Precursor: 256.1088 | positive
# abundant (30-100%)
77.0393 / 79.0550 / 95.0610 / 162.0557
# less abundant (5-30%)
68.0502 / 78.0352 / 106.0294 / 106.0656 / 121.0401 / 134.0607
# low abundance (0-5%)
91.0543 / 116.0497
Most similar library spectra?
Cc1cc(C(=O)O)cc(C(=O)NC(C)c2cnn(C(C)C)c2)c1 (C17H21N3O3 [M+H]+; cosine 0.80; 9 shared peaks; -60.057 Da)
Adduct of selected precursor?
[M+H]+
Give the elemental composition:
C14H13N3O2
Label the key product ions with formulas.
162.0557 C9H8NO2+, 134.0607 C8H8NO+, 106.0656 C7H8N+, 95.0610 C5H7N2+, 78.0352 C5H4N+
What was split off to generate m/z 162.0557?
C5H6N2
Inferred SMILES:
N(C(=O)c1cc2c([nH]c1=O)CCC2)c1cccnc1
Putative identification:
2-oxo-N-(pyridin-3-yl)-1H,2H,5H,6H,7H-cyclopenta[b]pyridine-3-carboxamide
Which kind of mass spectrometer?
Bruker timsTOF Pro 2
Collision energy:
60 eV
Collision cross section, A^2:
160.9
